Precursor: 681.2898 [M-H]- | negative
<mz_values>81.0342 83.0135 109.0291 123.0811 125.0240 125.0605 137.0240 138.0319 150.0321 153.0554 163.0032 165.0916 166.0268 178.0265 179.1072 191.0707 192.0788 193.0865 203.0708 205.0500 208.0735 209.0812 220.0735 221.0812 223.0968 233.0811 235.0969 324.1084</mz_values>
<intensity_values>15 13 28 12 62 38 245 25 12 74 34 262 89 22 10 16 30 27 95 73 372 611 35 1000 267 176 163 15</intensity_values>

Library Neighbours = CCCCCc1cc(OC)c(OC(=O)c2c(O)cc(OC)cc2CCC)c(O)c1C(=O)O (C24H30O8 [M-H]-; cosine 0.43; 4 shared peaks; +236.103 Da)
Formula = C37H46O12
Precursor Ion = C37H45O12-
Class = Phenylpropanoids and polyketides > Diarylheptanoids > Linear diarylheptanoids
Groups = ketone; phenol; methoxy; benzene ring
Smiles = CCCC(=O)c1c(O)c(Cc2c(O)c(Cc3c(O)c(C)c(OC)c(C(=O)CCC)c3O)c(O)c(C(=O)C(C)CC)c2O)c(O)c(C)c1OC
Name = Agrimol B
Instrument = Orbitrap ID-X
Collision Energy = NCE 60
